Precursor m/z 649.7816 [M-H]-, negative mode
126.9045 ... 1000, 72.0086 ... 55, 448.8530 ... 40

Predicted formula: C15H12I3NO4. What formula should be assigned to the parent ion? C15H11I3NO4-. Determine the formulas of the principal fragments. 448.8530 C13H7I2O2-, 126.9045 I-, 72.0086 C2H2NO2-. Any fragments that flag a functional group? 126.9045 = iodide. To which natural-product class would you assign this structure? Amino acids and Peptides; Small peptides; Aminoacids. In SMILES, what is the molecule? NC(Cc1cc(I)c(Oc2ccc(O)c(I)c2)c(I)c1)C(=O)O. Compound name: liothyronine. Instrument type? Orbitrap ID-X. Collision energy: NCE 30.
